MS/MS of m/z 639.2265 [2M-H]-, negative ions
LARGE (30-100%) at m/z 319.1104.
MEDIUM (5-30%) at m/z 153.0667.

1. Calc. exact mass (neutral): 320.1172
2. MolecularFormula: C16H17FN2O4
3. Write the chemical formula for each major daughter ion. 319.1104 C16H16FN2O4-; 153.0667 C7H9N2O2-
4. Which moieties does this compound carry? carboxylic acid; amide; benzene ring; aryl fluoride
5. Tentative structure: CC(C)c1cc(C(=O)NC(CC(=O)O)c2ccc(F)cc2)on1
6. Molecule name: 3-(4-fluorophenyl)-3-{[3-(propan-2-yl)-1,2-oxazol-5-yl]formamido}propanoic acid
7. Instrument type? Bruker timsTOF Pro 2
8. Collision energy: stepped 20/40/60 eV
9. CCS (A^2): 237.8
